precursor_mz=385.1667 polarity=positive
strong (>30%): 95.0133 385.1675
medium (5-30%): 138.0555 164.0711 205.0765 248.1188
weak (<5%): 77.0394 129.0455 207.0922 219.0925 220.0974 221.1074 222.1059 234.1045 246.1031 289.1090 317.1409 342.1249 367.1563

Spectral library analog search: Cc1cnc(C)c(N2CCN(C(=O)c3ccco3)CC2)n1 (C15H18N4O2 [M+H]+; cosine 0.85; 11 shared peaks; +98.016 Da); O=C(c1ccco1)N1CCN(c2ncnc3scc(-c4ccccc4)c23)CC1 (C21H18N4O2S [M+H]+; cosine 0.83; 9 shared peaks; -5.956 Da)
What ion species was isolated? [M+H]+
Formulas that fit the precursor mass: C23H20N4O2 (+2.1 ppm), C17H27F3O4S (+3.1 ppm), C15H24F4N4OS (-3.3 ppm), C21H30Cl2O2 (-7.5 ppm), C21H19F3N4 (+8.4 ppm); 100 CHNOPSFCl formulas within 10 ppm
Composition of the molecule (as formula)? C23H20N4O2
Any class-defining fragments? 77.0394 = phenyl
Calculate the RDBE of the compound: 16
Detected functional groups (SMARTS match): amide, benzene ring, piperazine, furan
Best-matching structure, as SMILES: c1cccc(-c2nnc(N3CCN(C(=O)c4ccco4)CC3)c3ccccc23)c1
MS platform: Bruker timsTOF Pro 2
Collision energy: stepped 20/40/60 eV
Collision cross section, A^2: 190.6
